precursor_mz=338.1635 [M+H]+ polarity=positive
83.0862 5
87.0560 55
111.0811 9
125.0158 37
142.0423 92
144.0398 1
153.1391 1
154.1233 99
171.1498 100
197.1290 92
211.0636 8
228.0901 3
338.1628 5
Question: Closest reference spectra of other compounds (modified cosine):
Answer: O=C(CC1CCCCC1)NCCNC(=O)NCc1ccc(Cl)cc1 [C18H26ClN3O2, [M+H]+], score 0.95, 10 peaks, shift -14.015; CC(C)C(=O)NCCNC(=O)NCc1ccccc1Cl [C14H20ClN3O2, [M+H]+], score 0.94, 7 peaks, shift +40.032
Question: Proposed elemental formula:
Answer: C17H24ClN3O2
Question: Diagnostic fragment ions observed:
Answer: 125.0158 = chlorobenzyl
Question: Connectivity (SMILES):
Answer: O=C(CC1CCCC1)NCCNC(=O)NCc1ccccc1Cl
Question: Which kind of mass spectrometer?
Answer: Bruker timsTOF Pro 2
Question: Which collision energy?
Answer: 20 eV
Question: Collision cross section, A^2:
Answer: 186.9
